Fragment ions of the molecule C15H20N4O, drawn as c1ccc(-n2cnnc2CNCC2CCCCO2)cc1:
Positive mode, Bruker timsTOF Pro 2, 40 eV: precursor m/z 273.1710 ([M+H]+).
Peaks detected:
77.040(0.04); 79.056(0.06); 81.071(0.04); 97.066(0.04); 110.098(0.06); 128.108(0.27); 146.072(1.00)
